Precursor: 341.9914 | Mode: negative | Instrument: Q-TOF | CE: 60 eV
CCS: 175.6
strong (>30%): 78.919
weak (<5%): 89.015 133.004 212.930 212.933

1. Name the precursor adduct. [M-H]-
2. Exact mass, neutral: 342.9990
3. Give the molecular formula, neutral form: C12H14BrN3O2S
4. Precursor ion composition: C12H13BrN3O2S-
5. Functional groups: amide, furan, aryl bromide
6. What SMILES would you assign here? CCC(CC)c1nnc(NC(=O)c2ccc(Br)o2)s1
